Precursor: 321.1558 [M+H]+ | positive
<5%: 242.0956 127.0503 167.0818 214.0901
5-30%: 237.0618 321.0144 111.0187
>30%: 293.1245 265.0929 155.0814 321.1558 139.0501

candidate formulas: C15H20N4O4 (+0.2 ppm), C15H28O3S2 (+1.7 ppm), C18H19F3N2 (-4.7 ppm); 18 CHNOPSFCl formulas within 5 ppm
formula: C15H20N4O4
fragments: 293.1245 C13H17N4O4+, 265.0929 C11H13N4O4+, 167.0818 C8H11N2O2+, 155.0814 C7H11N2O2+, 139.0501 C6H7N2O2+, 127.0503 C5H7N2O2+
smiles: CCOC(=O)c1cnn(-c2nc(OCC)cc(OCC)n2)c1C
instrument: Orbitrap ID-X
collision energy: 30% (normalized)
